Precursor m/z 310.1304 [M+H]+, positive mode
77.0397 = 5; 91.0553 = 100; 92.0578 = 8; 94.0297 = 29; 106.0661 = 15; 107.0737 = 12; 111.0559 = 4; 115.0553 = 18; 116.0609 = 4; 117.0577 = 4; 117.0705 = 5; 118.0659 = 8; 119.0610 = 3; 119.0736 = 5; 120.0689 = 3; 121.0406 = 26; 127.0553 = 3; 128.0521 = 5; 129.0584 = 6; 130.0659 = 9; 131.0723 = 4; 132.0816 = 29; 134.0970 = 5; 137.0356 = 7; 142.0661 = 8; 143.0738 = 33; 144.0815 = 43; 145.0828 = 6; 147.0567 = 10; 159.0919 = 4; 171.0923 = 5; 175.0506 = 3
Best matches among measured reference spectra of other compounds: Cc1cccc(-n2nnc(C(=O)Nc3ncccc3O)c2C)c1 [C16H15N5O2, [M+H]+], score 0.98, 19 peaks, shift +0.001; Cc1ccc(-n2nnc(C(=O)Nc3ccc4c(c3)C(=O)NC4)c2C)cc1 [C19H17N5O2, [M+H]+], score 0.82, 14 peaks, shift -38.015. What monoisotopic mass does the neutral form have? 309.1226. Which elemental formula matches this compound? C16H15N5O2. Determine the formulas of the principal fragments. 121.0406 C6H5N2O+, 94.0297 C5H4NO+, 91.0553 C7H7+. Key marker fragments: 77.0397 = phenyl. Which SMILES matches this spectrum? n1(-c2ccc(C)cc2)nnc(C(=O)Nc2ncccc2O)c1C. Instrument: Bruker timsTOF Pro 2. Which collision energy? 60 eV. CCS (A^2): 177.3.
